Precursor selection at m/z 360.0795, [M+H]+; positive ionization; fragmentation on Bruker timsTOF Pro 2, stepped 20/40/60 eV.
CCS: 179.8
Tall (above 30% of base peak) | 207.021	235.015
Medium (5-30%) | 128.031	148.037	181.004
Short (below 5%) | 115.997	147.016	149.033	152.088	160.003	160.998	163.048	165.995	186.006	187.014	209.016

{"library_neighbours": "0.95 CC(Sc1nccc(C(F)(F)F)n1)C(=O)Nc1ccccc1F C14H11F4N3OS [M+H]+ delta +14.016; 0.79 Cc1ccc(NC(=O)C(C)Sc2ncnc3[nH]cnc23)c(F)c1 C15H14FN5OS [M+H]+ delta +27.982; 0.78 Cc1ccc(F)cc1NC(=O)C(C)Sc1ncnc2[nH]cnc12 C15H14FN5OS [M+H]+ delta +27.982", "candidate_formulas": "C13H23Cl2NO4S (-0.7 ppm), C15H13F4N3OS (+1.9 ppm), C16H9N9S (+5.7 ppm), C12H17F3NO6P (-6.5 ppm), C15H19ClFN3S2 (+8.2 ppm); 121 CHNOPSFCl formulas within 10 ppm", "formula": "C15H13F4N3OS", "precursor_ion": "C15H14F4N3OS+", "rdbe": "9", "smiles": "Cc1ccc(NC(=O)C(C)Sc2nccc(C(F)(F)F)n2)cc1F"}
